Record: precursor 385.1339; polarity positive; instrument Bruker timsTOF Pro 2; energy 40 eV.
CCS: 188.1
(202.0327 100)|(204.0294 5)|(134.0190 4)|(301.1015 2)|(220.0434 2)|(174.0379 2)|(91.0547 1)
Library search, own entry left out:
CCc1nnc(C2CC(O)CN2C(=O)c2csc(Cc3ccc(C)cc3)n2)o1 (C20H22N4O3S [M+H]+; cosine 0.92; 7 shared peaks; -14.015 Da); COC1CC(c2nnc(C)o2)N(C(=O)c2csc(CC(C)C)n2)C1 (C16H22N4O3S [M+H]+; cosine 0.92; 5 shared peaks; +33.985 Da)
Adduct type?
[M+H]+
Formula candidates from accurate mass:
C19H18ClFN6 (+0.2 ppm), C14H24O12 (-0.4 ppm), C17H27Cl2FO4 (-1.1 ppm), C19H20N4O3S (+2.6 ppm), C10H19F2N8O4P (+8.1 ppm); 132 CHNOPSFCl formulas within 10 ppm
Proposed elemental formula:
C19H20N4O3S
Fragment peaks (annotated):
202.0327 C11H8NOS+
Deduced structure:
COC1CC(c2nnc(C)o2)N(C(=O)c2csc(Cc3ccccc3)n2)C1
